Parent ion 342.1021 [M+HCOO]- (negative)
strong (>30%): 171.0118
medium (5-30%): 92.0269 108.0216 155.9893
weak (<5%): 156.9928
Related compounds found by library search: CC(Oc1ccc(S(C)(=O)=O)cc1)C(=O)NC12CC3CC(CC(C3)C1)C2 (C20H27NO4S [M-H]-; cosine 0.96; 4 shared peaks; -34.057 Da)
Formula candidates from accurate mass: C14H19NO4S (+1.4 ppm), C14H17ClFN3O (-1.8 ppm), C9H20ClN5O2S (+4.3 ppm), C14H16FNO5 (+8.9 ppm); 32 CHNOPSFCl formulas within 10 ppm
Give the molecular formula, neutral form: C14H19NO4S
Which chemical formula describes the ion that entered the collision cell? C15H20NO6S-
Groups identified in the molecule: amide; sulfone; benzene ring
Give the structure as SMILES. CS(=O)(=O)c1ccc(OCCNC(=O)C2CCC2)cc1
Which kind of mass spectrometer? Bruker timsTOF Pro 2
Energy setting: stepped 20/40/60 eV
Collision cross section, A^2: 183.3
